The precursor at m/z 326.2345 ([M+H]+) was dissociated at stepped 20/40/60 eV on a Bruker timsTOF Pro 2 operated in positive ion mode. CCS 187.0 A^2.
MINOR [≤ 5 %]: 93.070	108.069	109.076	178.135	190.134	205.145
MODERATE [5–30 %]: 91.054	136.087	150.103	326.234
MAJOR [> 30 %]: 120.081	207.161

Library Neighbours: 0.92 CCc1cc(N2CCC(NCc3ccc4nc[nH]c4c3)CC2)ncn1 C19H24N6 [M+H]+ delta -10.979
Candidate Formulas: C19H27N5 (+1.8 ppm), C15H32FNO5 (+2.4 ppm), C13H29F2N5O2 (-5.3 ppm), C16H31N5S (-8.6 ppm); 13 CHNOPSFCl formulas within 10 ppm
Formula: C19H27N5
Precursor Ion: C19H28N5+
Fragments: 207.161 C11H19N4+, 150.103 C8H12N3+, 136.087 C7H10N3+, 120.081 C8H10N+, 91.054 C7H7+
Diagnostic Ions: 91.054 = benzyl/tropylium
Rdbe: 9
Smiles: CNc1ccccc1CNC1CCN(c2cc(C)nc(C)n2)CC1
